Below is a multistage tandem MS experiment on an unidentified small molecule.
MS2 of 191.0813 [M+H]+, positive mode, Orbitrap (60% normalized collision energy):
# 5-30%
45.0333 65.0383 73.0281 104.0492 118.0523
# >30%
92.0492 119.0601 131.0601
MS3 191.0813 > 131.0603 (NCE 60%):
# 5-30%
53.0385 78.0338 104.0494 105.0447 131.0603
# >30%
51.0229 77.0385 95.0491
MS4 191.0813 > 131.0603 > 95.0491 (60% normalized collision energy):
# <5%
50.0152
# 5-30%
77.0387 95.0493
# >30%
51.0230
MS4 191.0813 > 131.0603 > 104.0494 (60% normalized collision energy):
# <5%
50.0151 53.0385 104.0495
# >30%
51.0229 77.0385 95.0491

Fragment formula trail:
C10H11N2O2+ -(C2H4O2)-> C8H7N2+ -(CHN)-> C7H6N+
Formula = C10H10N2O2
Smiles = c1nc2ccccc2n1CCC(=O)O
